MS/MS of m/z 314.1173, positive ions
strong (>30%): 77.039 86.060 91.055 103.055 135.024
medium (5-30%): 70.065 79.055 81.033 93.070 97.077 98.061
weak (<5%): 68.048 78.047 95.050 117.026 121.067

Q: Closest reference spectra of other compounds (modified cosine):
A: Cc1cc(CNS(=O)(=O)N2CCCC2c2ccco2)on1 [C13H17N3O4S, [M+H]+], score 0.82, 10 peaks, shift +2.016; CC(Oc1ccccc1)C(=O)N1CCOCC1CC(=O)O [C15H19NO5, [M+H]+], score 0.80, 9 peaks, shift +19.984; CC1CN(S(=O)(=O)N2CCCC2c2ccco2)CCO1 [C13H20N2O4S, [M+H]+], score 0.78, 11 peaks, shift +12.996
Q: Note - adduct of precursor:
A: [M+H]+
Q: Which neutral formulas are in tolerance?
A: C13H19N3O4S (+1.3 ppm), C16H18F3NS (-3.8 ppm), C8H20ClN7O2S (+4.0 ppm), C10H23N3O4S2 (-9.5 ppm), C9H15N9O2S (+9.8 ppm); 47 CHNOPSFCl formulas within 10 ppm
Q: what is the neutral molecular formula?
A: C13H19N3O4S
Q: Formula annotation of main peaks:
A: 103.055 C8H7+, 91.055 C7H7+, 77.039 C6H5+
Q: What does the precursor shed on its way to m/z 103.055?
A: C5H13N3O4S
Q: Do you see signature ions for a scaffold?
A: 70.065 = pyrrolinium (proline/pyrrolidine immonium)
Q: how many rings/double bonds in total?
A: 6
Q: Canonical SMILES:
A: O=C1CCN(S(=O)(=O)N2CCCC2c2ccco2)CCN1
Q: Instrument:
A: Bruker timsTOF Pro 2
Q: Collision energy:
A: 60 eV
Q: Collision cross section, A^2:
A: 161.9
